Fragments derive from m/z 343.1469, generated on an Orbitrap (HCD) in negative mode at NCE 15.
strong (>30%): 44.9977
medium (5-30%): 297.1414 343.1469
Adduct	[M+HCOO]-
Formula	C15H20F2N2O2
Fragments	297.1414 C15H19F2N2O2-
Neutral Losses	CH2O2 (formic acid from the adduct) to 297.1414
Smiles	C1(NC(=O)NCc2ccc(C(F)F)cc2)CCOC1(C)C
